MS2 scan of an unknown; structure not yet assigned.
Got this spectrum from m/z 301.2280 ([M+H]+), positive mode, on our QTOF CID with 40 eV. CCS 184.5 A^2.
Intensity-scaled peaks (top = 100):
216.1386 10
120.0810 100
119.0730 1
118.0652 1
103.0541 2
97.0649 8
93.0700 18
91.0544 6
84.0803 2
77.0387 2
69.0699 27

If [M+H]+ is correct, the neutral compound is 301.2280 - 1.0073 = 300.2207 Da.
Elemental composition C19H28N2O (+1.9 ppm, RDBE 7), picked from 8 formulas within 10 ppm.
Fragments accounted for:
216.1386 C14H18NO+, loss of piperidine (C5H11N)
120.0810 C8H10N+, loss of C11H19NO
97.0649 C6H9O+, loss of C13H20N2
93.0700 C7H9+, loss of C12H20N2O
91.0544 C7H7+, loss of C12H22N2O; benzyl/tropylium
69.0699 C5H9+, loss of C14H20N2O
Substructures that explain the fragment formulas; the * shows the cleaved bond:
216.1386 *Cc1ccc(CNC(=O)C2CCCC2)cc1
120.0810 *Cc1ccc(CN*)cc1
97.0649 *C(=O)C1CCCC1
69.0699 *C1CCCC1
What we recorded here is N-({4-[(piperidin-1-yl)methyl]phenyl}methyl)cyclopentanecarboxamide, with formula C19H28N2O and SMILES O=C(NCc1ccc(CN2CCCCC2)cc1)C1CCCC1.
